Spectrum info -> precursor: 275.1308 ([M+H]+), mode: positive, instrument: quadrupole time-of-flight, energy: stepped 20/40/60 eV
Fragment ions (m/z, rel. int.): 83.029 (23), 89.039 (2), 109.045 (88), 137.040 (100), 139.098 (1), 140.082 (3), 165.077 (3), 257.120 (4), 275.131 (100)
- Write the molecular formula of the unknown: C14H15FN4O
- Output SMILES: C1CCc2nnc(NC(=O)c3ccc(C)c(F)c3)n2C1
